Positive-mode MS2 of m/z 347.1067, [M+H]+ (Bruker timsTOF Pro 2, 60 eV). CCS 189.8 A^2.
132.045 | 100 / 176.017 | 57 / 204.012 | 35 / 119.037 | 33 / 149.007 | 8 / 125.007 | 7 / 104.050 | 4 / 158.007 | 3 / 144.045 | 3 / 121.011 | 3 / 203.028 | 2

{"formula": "C17H18N2O4S", "smiles": "CC(C)Oc1ccc(-c2nc(C(=O)NC3(C(=O)O)CC3)cs2)cc1"}
